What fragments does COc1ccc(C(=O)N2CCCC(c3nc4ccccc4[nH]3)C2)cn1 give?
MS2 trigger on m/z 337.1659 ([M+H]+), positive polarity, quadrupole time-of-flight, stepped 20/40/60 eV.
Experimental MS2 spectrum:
80.050 3
93.021 4
95.013 12
108.045 12
136.040 93
170.084 2
185.108 11
337.167 100
